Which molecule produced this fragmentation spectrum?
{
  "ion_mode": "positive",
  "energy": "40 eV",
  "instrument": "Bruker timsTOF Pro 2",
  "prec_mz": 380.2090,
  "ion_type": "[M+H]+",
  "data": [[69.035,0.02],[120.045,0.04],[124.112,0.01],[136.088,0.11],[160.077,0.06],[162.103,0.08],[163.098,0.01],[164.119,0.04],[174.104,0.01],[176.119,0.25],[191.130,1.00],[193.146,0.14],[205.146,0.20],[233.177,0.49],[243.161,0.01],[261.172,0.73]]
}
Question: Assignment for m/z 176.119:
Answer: C10H14N3+
Question: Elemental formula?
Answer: C21H25N5O2
Question: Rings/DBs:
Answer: 12
Question: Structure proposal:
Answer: CC(C)(Oc1ccc(C#N)cc1)C(=O)N1CCCC(c2n[nH]c(C3CC3)n2)C1
